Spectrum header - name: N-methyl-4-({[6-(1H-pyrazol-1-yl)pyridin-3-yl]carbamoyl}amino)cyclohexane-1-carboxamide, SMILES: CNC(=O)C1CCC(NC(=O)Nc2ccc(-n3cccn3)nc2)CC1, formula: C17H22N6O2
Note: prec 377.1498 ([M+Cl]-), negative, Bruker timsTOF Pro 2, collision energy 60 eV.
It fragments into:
124.078 = 100
158.059 = 16
159.067 = 55
Collision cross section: 194.8
